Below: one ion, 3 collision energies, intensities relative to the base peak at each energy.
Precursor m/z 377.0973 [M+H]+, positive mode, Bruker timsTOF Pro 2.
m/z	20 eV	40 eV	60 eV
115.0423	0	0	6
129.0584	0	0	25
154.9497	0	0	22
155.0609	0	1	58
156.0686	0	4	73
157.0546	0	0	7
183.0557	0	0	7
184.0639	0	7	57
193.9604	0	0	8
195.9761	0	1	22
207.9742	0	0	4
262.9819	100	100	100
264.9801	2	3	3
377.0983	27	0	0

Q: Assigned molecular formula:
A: C17H21BrN4O
Q: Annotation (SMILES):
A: Cc1c(C(=O)N2CCC(N)CC2C)cnn1-c1cccc(Br)c1
